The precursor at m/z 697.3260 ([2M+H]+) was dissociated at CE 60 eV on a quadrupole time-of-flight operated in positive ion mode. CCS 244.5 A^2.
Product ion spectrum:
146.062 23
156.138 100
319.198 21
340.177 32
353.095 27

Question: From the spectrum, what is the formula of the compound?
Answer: C20H20N4O2
Question: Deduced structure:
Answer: c1cc(Nc2cccc(C(=O)N3CCNC(=O)CC3C)c2)ccc1C#N
